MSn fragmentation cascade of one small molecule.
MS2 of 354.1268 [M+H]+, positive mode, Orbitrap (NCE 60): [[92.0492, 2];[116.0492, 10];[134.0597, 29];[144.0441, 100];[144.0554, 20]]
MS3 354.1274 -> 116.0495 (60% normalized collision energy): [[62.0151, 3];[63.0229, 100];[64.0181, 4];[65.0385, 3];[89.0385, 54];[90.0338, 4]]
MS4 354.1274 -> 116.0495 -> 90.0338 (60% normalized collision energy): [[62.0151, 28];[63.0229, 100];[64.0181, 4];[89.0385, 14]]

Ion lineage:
C19H20N3O2S+ -(C11H14N2O2S)-> C8H6N+ -(C2H2)-> C6H4N+
Which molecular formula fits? C19H19N3O2S
Enter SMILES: O=C(Cc1ccsc1)NC1CCN(C(=O)c2ccc3cc[nH]c3c2)C1
